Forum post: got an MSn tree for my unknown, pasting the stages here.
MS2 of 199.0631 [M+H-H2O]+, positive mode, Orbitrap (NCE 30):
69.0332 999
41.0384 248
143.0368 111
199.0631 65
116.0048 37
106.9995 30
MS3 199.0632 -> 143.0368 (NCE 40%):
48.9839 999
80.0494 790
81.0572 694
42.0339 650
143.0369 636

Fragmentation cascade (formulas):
C9H12ClN2O+ -(C3H4O)-> C6H8ClN2+
FORMULA: C9H13ClN2O2
SMILES: Cc1nn(CC(C)C(=O)O)c(C)c1Cl
NAME: 3-(4-chloro-3,5-dimethyl-1H-pyrazol-1-yl)-2-methylpropanoic acid
